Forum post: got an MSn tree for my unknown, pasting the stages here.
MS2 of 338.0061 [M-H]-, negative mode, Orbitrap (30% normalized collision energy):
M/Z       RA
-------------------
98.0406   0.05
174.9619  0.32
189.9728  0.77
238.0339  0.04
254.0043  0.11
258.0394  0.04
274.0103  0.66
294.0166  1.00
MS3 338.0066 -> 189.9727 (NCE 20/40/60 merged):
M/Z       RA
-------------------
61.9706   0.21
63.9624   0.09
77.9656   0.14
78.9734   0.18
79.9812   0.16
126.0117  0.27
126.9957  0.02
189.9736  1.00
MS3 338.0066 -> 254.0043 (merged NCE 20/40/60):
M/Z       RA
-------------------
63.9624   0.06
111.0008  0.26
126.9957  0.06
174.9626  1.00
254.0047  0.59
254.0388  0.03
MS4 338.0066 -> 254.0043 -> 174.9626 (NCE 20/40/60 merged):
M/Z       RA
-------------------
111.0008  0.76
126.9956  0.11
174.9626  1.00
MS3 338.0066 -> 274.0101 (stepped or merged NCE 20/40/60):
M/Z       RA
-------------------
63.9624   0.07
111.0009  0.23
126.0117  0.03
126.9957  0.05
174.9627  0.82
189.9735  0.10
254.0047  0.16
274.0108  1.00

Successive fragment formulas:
C12H11ClF2NO4S- -(CH2F2O2)-> C11H9ClNO2S- -(C5H5N)-> C6H4ClO2S-
C12H11ClF2NO4S- -(CHFO2)-> C11H10ClFNO2S-
Proposed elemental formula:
C12H12ClF2NO4S
Can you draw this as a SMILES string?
O=C(O)c1ccc(S(=O)(=O)NC2CCC(F)(F)C2)c(Cl)c1
